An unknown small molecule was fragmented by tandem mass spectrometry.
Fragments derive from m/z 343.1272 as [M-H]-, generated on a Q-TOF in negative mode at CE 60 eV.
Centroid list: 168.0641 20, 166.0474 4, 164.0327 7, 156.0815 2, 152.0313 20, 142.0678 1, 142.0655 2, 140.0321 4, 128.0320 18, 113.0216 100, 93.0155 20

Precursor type [M-H]-; M(neutral) = 343.1272 + 1.0073 = 344.1345 Da.
Taking C19H18F2N2O2 from the 70 candidates at 10 ppm (+2.4 ppm error, RDBE 11).
Fragment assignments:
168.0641 C9H8F2N-, loss of C10H9NO2
166.0474 C9H6F2N-, loss of C10H11NO2
164.0327 C9H4F2N-, loss of C10H13NO2
152.0313 C8H4F2N-, loss of C11H13NO2
140.0321 C7H4F2N-, loss of C12H13NO2
128.0320 C6H4F2N-, loss of C13H13NO2
113.0216 C6H3F2-, loss of C13H14N2O2
These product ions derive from CC(NC(=O)C1CCN(c2ccc(F)c(F)c2)C1=O)c1ccccc1, molecular formula C19H18F2N2O2.
Heads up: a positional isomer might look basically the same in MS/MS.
